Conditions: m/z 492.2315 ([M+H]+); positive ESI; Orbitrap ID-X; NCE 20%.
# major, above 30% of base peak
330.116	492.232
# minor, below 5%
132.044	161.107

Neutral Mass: 491.2243
Formula: C28H33N3O3S
Smiles: CC(C)(C)c1ccc(S(=O)(=O)NCc2ccc(C(=O)N3CCN(c4ccccc4)CC3)cc2)cc1
